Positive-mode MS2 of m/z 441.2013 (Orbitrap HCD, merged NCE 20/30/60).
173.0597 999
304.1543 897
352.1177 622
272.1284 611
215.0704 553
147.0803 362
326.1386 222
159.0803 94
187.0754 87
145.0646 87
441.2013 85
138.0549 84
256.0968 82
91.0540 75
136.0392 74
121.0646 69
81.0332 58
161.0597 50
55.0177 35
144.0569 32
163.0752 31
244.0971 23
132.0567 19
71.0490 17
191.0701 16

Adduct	[M+H]+
Formula	C24H28N2O6
Fragments	352.1177 C20H18NO5+, 326.1386 C19H20NO4+, 304.1543 C17H22NO4+, 272.1284 C16H18NO3+, 215.0704 C13H11O3+, 173.0597 C11H9O2+, 159.0803 C11H11O+, 147.0803 C10H11O+
Name	1-(2H-1,3-BENZODIOXOL-5-YL)-2-(4-METHOXYPHENYL)-N-(3-METHOXYPROPYL)-6-OXOPIPERIDINE-3-CARBOXAMIDE
Smiles	COCCCNC(=O)C1CCC(=O)N(c2ccc3c(c2)OCO3)C1c1ccc(OC)cc1
